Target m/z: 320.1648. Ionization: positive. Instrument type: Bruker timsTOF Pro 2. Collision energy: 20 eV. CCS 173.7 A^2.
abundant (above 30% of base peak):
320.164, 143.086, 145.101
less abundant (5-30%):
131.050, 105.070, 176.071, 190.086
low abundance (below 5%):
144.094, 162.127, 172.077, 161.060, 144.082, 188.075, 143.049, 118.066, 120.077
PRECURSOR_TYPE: [M+H-H2O]+. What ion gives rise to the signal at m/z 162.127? C11H16N+. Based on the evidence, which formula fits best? C21H23NO3. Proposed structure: C1C(Cc2cccc(C)c2)CN1C(=O)CC(C(=O)O)c1ccccc1.
